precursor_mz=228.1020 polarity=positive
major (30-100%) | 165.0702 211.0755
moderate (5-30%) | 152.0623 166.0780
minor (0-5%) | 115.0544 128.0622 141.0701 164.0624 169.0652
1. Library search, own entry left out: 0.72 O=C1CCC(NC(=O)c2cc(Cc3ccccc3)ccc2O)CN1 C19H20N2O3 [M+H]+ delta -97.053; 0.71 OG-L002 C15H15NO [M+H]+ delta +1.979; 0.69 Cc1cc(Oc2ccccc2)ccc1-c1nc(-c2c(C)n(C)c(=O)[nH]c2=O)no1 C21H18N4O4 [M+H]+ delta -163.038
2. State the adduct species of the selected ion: [M+H]+
3. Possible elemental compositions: C14H13NO2 (+0.4 ppm), C9H16F3NS (-3.7 ppm), C9H14ClN5 (+4.2 ppm); 9 CHNOPSFCl formulas within 5 ppm
4. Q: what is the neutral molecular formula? C14H13NO2
5. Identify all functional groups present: carboxylic acid; primary amine; benzene ring
6. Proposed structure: NCc1ccc(-c2cccc(C(=O)O)c2)cc1
7. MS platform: Orbitrap ID-X
8. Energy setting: NCE 15/20/60 merged
